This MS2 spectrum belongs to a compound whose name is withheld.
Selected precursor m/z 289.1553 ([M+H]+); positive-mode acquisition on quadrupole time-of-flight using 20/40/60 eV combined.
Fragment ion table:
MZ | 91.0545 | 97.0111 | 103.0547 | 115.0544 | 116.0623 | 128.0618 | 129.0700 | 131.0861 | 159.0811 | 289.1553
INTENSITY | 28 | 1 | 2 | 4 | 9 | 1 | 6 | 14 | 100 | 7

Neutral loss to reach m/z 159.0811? C5H10N2O2. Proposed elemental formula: C16H20N2O3. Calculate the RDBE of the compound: 8. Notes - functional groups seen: amide; benzene ring; morpholine. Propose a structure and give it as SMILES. NC(=O)C1CN(C(=O)c2ccc3c(c2)CCCC3)CCO1.
